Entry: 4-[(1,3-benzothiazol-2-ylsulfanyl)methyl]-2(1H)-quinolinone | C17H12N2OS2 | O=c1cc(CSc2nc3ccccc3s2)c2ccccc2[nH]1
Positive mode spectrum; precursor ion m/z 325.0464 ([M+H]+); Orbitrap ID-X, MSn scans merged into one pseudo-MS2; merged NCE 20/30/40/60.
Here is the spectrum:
moderate, 5 to 30% at m/z 109.0105, 130.0650 [C9H8N+], 140.0493 [C10H6N+], 141.0572 [C10H7N+], 172.0216 [C10H6NS+], 273.0483, 292.0665.
intense, over 30% at m/z 136.0213 [C7H6NS+], 159.0677 [C10H9NO+], 190.0320 [C10H8NOS+], 291.0586, 325.0461 [C17H13N2OS2+].
